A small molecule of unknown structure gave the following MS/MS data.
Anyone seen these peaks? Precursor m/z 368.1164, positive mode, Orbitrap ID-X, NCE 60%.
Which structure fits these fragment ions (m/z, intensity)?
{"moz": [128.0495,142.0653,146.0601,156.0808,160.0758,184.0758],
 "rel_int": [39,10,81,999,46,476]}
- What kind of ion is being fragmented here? [M+H]+
- Molecular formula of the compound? C20H18ClN3O2
- What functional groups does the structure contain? amide, benzene ring, pyridine, aryl chloride
- Proposed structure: O=C(CCc1ccc2ccccc2n1)NCC(=O)Nc1ccc(Cl)cc1
- Structure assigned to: N-{[(4-chlorophenyl)carbamoyl]methyl}-3-(quinolin-2-yl)propanamide
